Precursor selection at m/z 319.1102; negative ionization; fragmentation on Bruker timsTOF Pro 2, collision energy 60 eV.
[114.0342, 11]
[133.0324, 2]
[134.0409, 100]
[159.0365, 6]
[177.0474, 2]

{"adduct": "[M-H]-", "neutral_mass": "320.1172", "formula": "C16H17FN2O4", "rdbe": "9", "groups": "ester; amide; alcohol; methoxy; benzene ring; indole; piperidine", "smiles": "[nH]1c(C(=O)N2CCC(O)(C(=O)OC)CC2)cc2cc(F)ccc12"}
